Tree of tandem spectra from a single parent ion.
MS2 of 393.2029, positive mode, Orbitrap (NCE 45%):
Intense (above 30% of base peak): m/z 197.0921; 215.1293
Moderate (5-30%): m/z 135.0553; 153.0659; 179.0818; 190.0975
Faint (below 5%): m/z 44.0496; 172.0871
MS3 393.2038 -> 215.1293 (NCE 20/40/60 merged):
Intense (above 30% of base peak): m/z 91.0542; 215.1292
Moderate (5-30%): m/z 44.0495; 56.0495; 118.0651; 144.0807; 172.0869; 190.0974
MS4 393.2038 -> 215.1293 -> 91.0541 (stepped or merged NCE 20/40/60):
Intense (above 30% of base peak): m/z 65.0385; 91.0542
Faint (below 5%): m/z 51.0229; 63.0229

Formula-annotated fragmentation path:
C21H25N6O2+ -(C9H10N2O2)-> C12H15N4+ -(C5H8N4)-> C7H7+
{"adduct": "[M+H]+", "formula": "C21H24N6O2", "smiles": "CC1Cc2c(C(=O)N3CCn4c(Cc5ccccc5)nnc4C3)n[nH]c2C(C)O1"}
